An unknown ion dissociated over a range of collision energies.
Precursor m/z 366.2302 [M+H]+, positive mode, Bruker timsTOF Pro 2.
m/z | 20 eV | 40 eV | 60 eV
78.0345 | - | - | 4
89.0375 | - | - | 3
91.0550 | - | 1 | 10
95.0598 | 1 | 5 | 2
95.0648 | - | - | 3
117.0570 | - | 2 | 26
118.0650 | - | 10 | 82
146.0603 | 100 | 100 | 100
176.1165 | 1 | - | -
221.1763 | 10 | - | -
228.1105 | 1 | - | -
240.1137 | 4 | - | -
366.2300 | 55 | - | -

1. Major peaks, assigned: 221.1763 C12H21N4+; 146.0603 C9H8NO+; 118.0650 C8H8N+; 117.0570 C8H7N+
2. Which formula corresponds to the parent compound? C21H27N5O
3. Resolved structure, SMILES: Cn1ccnc1CN(C(=O)c1ccc2c(c1)CCN2)C1CC12CCNCC2
